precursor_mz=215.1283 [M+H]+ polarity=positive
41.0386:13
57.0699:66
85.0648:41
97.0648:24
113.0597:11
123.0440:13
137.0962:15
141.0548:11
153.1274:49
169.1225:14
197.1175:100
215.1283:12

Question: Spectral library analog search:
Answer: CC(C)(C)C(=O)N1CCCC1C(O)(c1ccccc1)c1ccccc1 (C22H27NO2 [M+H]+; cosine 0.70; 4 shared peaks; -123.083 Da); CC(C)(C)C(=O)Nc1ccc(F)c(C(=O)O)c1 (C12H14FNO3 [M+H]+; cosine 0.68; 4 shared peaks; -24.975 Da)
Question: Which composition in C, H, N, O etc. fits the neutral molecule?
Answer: C11H18O4
Question: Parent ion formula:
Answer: C11H19O4+
Question: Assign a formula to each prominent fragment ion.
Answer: 197.1175 C11H17O3+; 153.1274 C10H17O+; 97.0648 C6H9O+; 85.0648 C5H9O+; 57.0699 C4H9+
Question: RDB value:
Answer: 3
Question: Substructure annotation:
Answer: lactone; alcohol; methoxy
Question: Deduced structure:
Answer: CCCCC(O)C1CC(OC)=CC(=O)O1
Question: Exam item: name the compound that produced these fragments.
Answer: Pestalotin
Question: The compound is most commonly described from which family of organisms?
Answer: Amphisphaeriaceae
Question: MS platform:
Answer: Orbitrap ID-X, MSn scans merged into one pseudo-MS2
Question: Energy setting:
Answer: stepped or merged NCE 15/20/40/60
